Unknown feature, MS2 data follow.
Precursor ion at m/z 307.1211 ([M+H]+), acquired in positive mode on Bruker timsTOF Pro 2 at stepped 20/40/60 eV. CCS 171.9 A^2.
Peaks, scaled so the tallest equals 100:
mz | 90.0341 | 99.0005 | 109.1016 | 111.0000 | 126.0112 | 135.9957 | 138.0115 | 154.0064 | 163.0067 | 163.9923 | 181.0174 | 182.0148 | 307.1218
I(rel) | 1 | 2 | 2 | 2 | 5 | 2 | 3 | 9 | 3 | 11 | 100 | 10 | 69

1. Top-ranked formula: C16H19ClN2O2
2. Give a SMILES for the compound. CC1CCC(O)(Cn2cnc3cc(Cl)ccc3c2=O)CC1
